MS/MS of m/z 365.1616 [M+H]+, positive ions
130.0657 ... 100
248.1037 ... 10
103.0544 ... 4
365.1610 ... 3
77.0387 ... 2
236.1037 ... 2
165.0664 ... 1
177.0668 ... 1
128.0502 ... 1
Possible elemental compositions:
C20H20N4O3 (+2.2 ppm), C17H30ClO4P (-7.4 ppm), C12H27ClF2N4O2S (+8.8 ppm); 81 CHNOPSFCl formulas within 10 ppm
Which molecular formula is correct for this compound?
C20H20N4O3
Calculated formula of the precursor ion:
C20H21N4O3+
Q: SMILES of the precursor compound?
CCN(Cc1ccc2[nH]ccc2c1)C(=O)Nc1ccc2c(c1)OCC(=O)N2
Instrument:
Bruker timsTOF Pro 2
Collision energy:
20/40/60 eV combined
CCS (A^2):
190.4
